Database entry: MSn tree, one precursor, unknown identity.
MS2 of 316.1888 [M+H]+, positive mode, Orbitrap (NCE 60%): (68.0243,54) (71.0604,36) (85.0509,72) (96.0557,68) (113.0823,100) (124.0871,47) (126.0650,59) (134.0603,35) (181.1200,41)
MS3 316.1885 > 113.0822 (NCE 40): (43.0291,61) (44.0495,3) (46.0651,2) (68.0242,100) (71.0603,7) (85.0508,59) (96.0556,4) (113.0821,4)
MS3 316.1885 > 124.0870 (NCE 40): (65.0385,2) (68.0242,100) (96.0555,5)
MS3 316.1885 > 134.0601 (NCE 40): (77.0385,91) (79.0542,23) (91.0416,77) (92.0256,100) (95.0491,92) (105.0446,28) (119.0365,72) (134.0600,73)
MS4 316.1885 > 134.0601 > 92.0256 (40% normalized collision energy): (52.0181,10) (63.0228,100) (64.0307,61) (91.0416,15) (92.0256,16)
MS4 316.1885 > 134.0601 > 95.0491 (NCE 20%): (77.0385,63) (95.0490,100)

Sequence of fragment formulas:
C15H22N7O+ -(C7H14N6)-> C8H8NO+ -(C2H4N)-> C6H4O+
C15H22N7O+ -(C7H14N6)-> C8H8NO+ -(C2HN)-> C6H7O+
Q: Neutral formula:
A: C15H21N7O
Q: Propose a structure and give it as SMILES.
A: CCNc1nc(NCC)nc(NN=Cc2ccc(OC)cc2)n1
